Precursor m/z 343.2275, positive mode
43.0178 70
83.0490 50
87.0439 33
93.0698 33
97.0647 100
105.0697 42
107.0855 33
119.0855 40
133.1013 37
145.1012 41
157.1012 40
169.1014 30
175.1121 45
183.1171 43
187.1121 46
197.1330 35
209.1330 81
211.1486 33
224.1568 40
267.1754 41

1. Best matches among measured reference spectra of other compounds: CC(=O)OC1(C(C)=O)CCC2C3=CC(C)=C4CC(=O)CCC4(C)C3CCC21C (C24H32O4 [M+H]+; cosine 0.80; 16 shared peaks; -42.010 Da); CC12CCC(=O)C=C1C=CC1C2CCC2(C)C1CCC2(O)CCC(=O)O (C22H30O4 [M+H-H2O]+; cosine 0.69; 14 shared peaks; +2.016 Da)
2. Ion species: [M+H]+
3. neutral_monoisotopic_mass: 342.2195
4. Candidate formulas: C19H31FO4 (-1.2 ppm), C22H30O3 (+2.1 ppm), C12H28F2N6O3 (+3.3 ppm), C17H31ClN4O (+4.6 ppm); 12 CHNOPSFCl formulas within 5 ppm
5. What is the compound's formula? C22H30O3
6. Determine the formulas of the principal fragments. 209.1330 C16H17+, 187.1121 C13H15O+, 183.1171 C14H15+, 175.1121 C12H15O+, 105.0697 C8H9+, 97.0647 C6H9O+, 83.0490 C5H7O+, 43.0178 C2H3O+
7. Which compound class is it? Steroids and steroid derivatives / Pregnane steroids
8. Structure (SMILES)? CC(=O)C1(O)CCC2C3C=C(C)C4=CC(=O)CCC4(C)C3CCC21C
9. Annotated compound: megestrol
10. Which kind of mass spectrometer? Orbitrap ID-X
11. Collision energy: NCE 60
